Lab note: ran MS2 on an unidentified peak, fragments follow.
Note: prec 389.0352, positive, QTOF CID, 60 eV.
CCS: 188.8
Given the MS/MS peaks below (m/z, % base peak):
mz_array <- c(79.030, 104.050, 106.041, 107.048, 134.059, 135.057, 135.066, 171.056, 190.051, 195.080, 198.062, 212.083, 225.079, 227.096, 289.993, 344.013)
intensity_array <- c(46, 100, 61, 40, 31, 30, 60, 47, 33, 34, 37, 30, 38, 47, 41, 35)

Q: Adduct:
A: [M+H]+
Q: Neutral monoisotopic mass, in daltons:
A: 388.0283
Q: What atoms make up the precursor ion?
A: C15H14BrN6O2+
Q: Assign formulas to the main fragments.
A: 171.056 C10H7N2O+, 106.041 C5H4N3+, 79.030 C4H3N2+
Q: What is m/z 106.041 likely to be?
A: C5H4N3+
Q: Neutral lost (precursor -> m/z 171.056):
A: C5H7BrN4O
Q: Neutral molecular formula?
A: C15H13BrN6O2
Q: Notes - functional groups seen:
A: amide; aniline nitrogen; benzene ring; pyrazole; pyrimidine; aryl bromide
Q: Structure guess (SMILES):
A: NC(=O)Cn1cc(Nc2cc(Oc3ccccc3Br)ncn2)cn1
